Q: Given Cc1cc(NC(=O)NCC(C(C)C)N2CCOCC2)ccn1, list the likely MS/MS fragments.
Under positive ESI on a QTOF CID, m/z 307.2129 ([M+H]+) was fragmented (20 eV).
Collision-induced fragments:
100.0763(3%) C5H10NO+ | 109.0766(15%) C6H9N2+ | 135.0560(100%) C7H7N2O+ | 156.1389(16%) C9H18NO+ | 164.0824(12%) C8H10N3O+ | 173.1654(44%) C9H21N2O+ | 199.1448(13%) C10H19N2O2+ | 220.1451(68%) C12H18N3O+ | 307.2136(93%) C16H27N4O2+
